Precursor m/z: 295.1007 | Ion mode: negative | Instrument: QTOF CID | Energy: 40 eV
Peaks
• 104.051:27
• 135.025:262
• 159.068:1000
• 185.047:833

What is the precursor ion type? [M-H]-. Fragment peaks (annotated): 185.047 C9H5N4O-, 159.068 C8H7N4-, 135.025 C8H4FO-. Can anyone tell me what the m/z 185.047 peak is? C9H5N4O-. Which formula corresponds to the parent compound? C16H13FN4O. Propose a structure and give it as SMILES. c1cc(F)ccc1CC(=O)Nc1cc(-c2ccncc2)n[nH]1.
